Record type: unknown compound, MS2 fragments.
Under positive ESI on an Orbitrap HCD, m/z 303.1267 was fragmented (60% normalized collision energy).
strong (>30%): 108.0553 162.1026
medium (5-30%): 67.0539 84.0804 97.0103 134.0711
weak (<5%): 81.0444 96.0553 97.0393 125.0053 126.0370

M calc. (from [M+H]+): 303.1267 - 1.0073 = 302.1194 Da
Of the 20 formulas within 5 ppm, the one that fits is C15H18N4OS (-2.3 ppm, RDBE 9).
Observed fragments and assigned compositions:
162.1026 C9H12N3+, loss of C6H7NOS
134.0711 C7H8N3+, loss of C8H11NOS
108.0553 C5H6N3+, loss of C10H13NOS
97.0103 C5H5S+, loss of C10H14N4O
84.0804 C5H10N+, loss of C10H9N3OS
Structural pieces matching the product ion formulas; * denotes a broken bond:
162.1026 *CC1CCCN1c1ncccn1
134.0711 *CCCN(*)c1ncccn1
108.0553 *CN(*)c1ncccn1
97.0103 *Cc1ccsc1
Our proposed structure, C1CC(CNC(=O)Cc2ccsc2)N(c2ncccn2)C1, matches the formula C15H18N4OS.
